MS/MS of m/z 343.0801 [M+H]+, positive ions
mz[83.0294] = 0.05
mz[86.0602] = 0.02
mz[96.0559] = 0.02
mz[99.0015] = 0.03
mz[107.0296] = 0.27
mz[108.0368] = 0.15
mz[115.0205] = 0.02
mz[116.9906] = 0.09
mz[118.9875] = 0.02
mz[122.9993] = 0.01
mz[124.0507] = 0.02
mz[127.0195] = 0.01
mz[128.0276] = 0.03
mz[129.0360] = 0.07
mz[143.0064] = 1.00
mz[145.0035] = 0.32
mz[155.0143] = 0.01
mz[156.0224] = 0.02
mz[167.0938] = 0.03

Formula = C14H16ClFN4OS
Fragments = 143.0064 C7H5ClF+; 128.0276 C4H6N3S+; 108.0368 C7H5F+; 107.0296 C7H4F+
Groups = amide; thioether; benzene ring; aryl fluoride; aryl chloride
Smiles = Fc1ccc(Cl)cc1CSc1nnc(C)n1CC(=O)N(C)C
Instrument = Bruker timsTOF Pro 2
Collision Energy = 60 eV
Ccs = 173.4
